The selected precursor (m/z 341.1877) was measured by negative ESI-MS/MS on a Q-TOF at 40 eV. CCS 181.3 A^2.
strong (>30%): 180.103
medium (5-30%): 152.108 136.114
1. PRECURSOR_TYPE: [M-H]-
2. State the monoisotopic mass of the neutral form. 342.1943
3. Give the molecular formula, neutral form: C20H26N2O3
4. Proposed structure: C(CC1CCCC1)C(=O)NC(Cc1c[nH]c2ccccc12)C(=O)OC
